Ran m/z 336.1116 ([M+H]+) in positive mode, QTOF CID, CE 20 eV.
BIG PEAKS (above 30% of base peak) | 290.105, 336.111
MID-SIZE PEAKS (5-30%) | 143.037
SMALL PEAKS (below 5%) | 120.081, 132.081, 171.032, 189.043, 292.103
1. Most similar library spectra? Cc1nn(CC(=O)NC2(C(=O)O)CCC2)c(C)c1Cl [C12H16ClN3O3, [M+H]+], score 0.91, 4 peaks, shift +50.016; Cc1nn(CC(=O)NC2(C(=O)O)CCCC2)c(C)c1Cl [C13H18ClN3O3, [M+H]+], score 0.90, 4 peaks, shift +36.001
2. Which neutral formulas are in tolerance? C16H18ClN3O3 (+2.0 ppm), C12H22ClF3NO2P (+4.3 ppm), C11H19Cl2N7O (+4.5 ppm), C11H20F3NO5S (+8.6 ppm), C13H19ClF5NO (-9.6 ppm); 73 CHNOPSFCl formulas within 10 ppm
3. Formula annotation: C16H18ClN3O3
4. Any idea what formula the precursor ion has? C16H19ClN3O3+
5. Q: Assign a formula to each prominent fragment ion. 290.105 C15H17ClN3O+, 143.037 C6H8ClN2+, 132.081 C9H10N+, 120.081 C8H10N+
6. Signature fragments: 120.081 = phenylalanine immonium
7. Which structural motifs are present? carboxylic acid, amide, benzene ring, pyrazole, aryl chloride
8. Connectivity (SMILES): c1ccccc1CC(NC(=O)Cn1nc(C)c(Cl)c1C)C(=O)O
